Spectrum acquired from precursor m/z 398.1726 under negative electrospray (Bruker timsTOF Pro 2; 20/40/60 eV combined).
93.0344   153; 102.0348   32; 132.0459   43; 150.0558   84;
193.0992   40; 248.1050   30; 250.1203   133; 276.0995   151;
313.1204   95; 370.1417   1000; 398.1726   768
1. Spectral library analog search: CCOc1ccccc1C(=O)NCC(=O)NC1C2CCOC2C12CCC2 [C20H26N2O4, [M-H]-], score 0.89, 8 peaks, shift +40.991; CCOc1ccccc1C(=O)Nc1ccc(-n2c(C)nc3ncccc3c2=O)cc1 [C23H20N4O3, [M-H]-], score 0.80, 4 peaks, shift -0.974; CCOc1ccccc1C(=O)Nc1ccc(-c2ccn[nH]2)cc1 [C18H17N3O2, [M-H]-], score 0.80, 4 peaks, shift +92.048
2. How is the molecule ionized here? [M-H]-
3. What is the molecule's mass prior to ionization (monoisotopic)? 399.1794
4. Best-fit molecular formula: C21H25N3O5
5. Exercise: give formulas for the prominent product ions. 370.1417 C19H20N3O5-, 276.0995 C13H14N3O4-, 93.0344 C6H5O-
6. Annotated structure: CCOc1ccccc1C(=O)NCC(=O)NC1CCN(C(=O)c2ccco2)CC1
